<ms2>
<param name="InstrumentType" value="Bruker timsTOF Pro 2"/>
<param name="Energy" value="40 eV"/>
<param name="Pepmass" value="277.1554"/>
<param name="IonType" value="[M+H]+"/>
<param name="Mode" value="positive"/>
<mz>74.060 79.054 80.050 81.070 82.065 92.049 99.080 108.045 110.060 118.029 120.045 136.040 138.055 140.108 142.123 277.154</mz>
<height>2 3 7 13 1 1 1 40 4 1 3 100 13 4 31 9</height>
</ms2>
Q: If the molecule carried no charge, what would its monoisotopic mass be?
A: 276.1474
Q: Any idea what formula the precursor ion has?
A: C15H21N2O3+
Q: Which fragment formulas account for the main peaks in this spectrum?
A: 142.123 C8H16NO+; 138.055 C7H8NO2+; 136.040 C7H6NO2+; 108.045 C6H6NO+; 81.070 C6H9+
Q: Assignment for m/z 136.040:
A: C7H6NO2+
Q: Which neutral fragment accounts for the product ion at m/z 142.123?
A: C7H5NO2
Q: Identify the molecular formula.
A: C15H20N2O3
Q: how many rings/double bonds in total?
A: 7
Q: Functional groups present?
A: amide; pyridine; morpholine
Q: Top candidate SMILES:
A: Cc1cc(=O)[nH]cc1C(=O)N1CCOC2(CCCC2)C1
